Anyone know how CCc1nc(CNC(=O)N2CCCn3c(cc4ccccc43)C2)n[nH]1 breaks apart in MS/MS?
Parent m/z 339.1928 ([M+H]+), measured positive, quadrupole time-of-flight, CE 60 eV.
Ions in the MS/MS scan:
mz,intensity,formula
144.082,999,C10H10N+
143.074,153,C10H9N+
110.072,135,C5H8N3+
128.052,95,C9H6N+
115.055,71,C9H7+
117.071,64,
127.055,44,C10H7+
156.081,32,C11H10N+
